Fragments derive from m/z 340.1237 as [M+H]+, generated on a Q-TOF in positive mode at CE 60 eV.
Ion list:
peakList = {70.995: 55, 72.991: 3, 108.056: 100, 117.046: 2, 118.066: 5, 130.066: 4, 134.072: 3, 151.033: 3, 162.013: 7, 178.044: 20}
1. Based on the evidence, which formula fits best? C17H17N5OS
2. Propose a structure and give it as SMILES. n1c(CN2c3ccccc3CC2C(N)=O)csc1-c1cnn(C)c1
